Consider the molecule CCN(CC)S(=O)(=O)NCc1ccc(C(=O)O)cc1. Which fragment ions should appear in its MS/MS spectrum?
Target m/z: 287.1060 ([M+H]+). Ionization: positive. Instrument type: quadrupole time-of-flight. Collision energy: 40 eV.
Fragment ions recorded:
Intense (30-100%) at m/z 107.050 [C7H7O+]	135.045 [C8H7O2+].
Moderate (5-30%) at m/z 77.040 [C6H5+].
Faint (0-5%) at m/z 134.061 [C8H8NO+].
Collision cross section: 157.8
